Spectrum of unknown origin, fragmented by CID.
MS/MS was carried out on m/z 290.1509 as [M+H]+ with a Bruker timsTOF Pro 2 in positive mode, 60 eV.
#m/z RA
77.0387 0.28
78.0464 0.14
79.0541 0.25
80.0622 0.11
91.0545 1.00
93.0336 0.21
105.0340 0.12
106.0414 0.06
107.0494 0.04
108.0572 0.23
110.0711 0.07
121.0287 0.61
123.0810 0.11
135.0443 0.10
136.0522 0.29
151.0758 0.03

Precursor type [M+H]+; M(neutral) = 290.1509 - 1.0073 = 289.1436 Da.
Considering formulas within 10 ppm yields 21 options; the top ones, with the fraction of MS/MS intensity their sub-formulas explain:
C8H19N9OS +1.0 ppm, 100%
C15H19N3O3 +3.4 ppm, 100%
C9H20N7O2P +7.0 ppm, 100%
C8H16FN9O2 +8.7 ppm, 100%
Fragment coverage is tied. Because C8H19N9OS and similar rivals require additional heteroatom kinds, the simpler C15H19N3O3 is chosen (+3.4 ppm; RDBE 8).
Fragment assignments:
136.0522 C6H6N3O+, loss of C9H14O2
135.0443 C8H7O2+, loss of C7H13N3O; methylenedioxybenzyl or methoxybenzoyl
123.0810 C8H11O+, loss of C7H9N3O2
110.0711 C5H8N3+, loss of C10H12O3
108.0572 C5H6N3+, loss of C10H14O3
106.0414 C5H4N3+, loss of C10H16O3
105.0340 C7H5O+, loss of C8H15N3O2; benzoyl
91.0545 C7H7+, loss of C8H13N3O3
77.0387 C6H5+, loss of C9H15N3O3; phenyl
Observed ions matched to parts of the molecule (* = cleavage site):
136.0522 *C(=O)N(C)c1cnn(C)c1
110.0711 *N(C)c1cnn(C)c1
108.0572 *N(C)c1cnn(C)c1
The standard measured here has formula C15H19N3O3 and structure COc1cc(C(=O)N(C)c2cnn(C)c2)cc(OC)c1C.
